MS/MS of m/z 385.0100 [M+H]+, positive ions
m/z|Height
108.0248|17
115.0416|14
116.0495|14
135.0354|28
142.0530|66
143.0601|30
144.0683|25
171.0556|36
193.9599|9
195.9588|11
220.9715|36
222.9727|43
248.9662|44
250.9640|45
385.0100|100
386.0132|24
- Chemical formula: C17H10BrFN4O
- Main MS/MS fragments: 248.9662 C10H6BrN2O+, 171.0556 C10H7N2O+, 142.0530 C9H6N2+
- Unsaturation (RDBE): 14
- What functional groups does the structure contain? amide; nitrile; benzene ring; pyrazole; aryl fluoride; aryl bromide
- SMILES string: N#Cc1ccc(NC(=O)c2cccc(-n3cc(Br)cn3)c2)c(F)c1
- Which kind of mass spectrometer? Bruker timsTOF Pro 2
- Collision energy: 20/40/60 eV combined
- Collision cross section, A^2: 193.2
